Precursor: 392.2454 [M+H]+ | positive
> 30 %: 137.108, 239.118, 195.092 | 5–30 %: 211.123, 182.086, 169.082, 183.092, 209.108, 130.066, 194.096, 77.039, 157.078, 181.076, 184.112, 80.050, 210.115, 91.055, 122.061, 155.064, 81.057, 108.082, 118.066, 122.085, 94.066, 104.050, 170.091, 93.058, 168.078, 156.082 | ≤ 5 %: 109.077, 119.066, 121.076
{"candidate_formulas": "C17H34ClF4N3 (+1.0 ppm), C23H29N5O (+2.3 ppm), C14H32F3N5O4 (-6.4 ppm); 33 CHNOPSFCl formulas within 10 ppm", "formula": "C23H29N5O", "diagnostic_ions": "77.039 = phenyl", "smiles": "Cc1nn(C)c(C)c1CCNC(=O)c1nn(-c2ccccc2)c2c1CCCCC2", "instrument": "Bruker timsTOF Pro 2", "collision_energy": "60 eV", "ccs": "199.8"}
